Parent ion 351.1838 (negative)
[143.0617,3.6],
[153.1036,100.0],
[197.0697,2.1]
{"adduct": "[M-H]-", "neutral_mass": "352.1899", "formula": "C20H24N4O2", "groups": "amide, benzene ring, pyrrolidine, pyrazole", "smiles": "O=C(NC1CC1)C1CCCN1C(=O)CCc1cnn(-c2ccccc2)c1", "instrument": "Bruker timsTOF Pro 2", "collision_energy": "40 eV", "ccs": "186.0"}
